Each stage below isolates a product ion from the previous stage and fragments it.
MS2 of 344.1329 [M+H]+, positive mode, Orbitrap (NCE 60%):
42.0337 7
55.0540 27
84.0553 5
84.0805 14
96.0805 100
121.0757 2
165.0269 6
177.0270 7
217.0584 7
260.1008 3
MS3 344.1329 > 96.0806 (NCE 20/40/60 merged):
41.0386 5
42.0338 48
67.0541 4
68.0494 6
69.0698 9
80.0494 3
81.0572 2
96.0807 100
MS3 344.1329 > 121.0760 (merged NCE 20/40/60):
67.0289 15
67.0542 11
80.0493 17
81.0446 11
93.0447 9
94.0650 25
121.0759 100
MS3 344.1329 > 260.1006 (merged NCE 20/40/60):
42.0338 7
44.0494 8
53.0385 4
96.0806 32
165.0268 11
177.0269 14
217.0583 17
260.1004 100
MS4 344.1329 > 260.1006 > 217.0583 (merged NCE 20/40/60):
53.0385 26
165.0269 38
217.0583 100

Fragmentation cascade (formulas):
C14H17F3N5O2+ -(C8H7F3N4O2)-> C6H10N+
C14H17F3N5O2+ -(C7H8F3N3O2)-> C7H9N2+
C14H17F3N5O2+ -(C3H4N2O)-> C11H13F3N3O+ -(C2H5N)-> C9H8F3N2O+
- Which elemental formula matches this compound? C14H16F3N5O2
- Propose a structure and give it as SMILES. c1cnc(OC2CCN(Cc3noc(C)n3)CC2)nc1C(F)(F)F
